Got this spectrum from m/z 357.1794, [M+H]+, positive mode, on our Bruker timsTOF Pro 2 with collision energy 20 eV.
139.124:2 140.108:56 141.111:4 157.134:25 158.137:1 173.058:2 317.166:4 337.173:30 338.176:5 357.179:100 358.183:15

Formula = C18H23F3N2O2
Fragments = 337.173 C18H23F2N2O2+, 317.166 C18H22FN2O2+, 157.134 C8H17N2O+, 140.108 C8H14NO+
Rdbe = 7
Smiles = NC(=O)CCC1CCN(C(=O)CCc2ccc(C(F)(F)F)cc2)CC1
